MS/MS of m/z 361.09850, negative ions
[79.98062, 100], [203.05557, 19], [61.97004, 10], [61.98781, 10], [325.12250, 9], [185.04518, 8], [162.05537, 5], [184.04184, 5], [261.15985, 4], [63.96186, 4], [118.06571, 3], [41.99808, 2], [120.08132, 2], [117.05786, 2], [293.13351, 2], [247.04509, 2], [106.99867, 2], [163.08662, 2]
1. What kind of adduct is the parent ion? [M+Cl]-
2. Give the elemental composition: C15H22N2O4S
3. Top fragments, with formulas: 325.12250 C15H21N2O4S-, 79.98062 H2NO2S-, 61.97004 NOS-
4. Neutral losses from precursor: ClH (hydrogen chloride) to 325.12250
5. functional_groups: amide, sulfonamide, benzene ring
6. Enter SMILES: Cc1cc(C(=O)NC2CCCOCC2)cc(S(N)(=O)=O)c1C
7. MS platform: Orbitrap ID-X
8. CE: 60% (normalized)
